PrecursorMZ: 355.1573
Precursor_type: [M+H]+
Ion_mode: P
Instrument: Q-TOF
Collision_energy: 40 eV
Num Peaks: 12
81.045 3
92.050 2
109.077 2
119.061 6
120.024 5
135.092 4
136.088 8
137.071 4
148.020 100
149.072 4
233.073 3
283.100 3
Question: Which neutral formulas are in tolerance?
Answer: C20H23N2O2P (+0.9 ppm), C19H19FN4O2 (+2.3 ppm), C14H25F2N2O4P (-5.6 ppm); 69 CHNOPSFCl formulas within 10 ppm
Question: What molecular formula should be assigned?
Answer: C19H19FN4O2
Question: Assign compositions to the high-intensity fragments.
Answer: 283.100 C15H12FN4O+; 149.072 C8H9N2O+; 148.020 C8H3FNO+; 137.071 C7H9N2O+; 120.024 C7H3FN+; 119.061 C7H7N2+
Question: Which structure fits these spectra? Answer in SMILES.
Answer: N#Cc1cc(C(=O)NC2CCOC2c2cnn(CC3CC3)c2)ccc1F
